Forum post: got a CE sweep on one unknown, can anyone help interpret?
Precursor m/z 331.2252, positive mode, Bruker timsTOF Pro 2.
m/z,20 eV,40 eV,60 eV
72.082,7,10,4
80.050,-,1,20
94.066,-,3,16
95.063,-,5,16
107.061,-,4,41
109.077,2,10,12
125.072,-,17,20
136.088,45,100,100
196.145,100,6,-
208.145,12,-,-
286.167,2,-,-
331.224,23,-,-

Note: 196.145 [C10H18N3O+] is the top peak at low CE, replaced by 136.088 [C7H10N3+] once the energy is high.
Adduct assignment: [M+H]+. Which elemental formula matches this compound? C17H26N6O. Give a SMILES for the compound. c1nn(C)cc1C1C(CNc2ncc(C)c(C)n2)OCCN1CC.
